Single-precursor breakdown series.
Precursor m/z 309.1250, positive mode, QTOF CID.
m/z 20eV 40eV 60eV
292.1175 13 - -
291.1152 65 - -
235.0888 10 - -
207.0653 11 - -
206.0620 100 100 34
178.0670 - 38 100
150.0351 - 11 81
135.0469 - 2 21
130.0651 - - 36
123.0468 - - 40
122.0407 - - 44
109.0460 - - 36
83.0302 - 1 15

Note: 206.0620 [C11H9FNO2+] is the top peak at low CE, replaced by 178.0670 [C10H9FNO+] once the energy is high.
1. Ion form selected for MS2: [M+H]+
2. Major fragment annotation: 291.1152 C15H16FN2O3+; 235.0888 C12H12FN2O2+; 206.0620 C11H9FNO2+; 178.0670 C10H9FNO+; 150.0351 C8H5FNO+; 130.0651 C9H8N+; 122.0407 C7H5FN+; 109.0460 C7H6F+
3. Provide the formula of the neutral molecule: C15H17FN2O4
4. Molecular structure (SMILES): CC(CNC(=O)c1cc(N2CCCC2=O)ccc1F)C(=O)O
